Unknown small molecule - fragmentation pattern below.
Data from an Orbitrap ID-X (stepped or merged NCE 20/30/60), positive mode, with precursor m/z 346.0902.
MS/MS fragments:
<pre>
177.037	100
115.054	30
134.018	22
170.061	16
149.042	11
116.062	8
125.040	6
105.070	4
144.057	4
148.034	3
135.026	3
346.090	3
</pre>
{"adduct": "[M+H]+", "neutral_mass": "345.0835", "formula": "C18H16FNO3S", "smiles": "O=C(COc1ccccc1F)NCCc1ccc(-c2ccoc2)s1"}
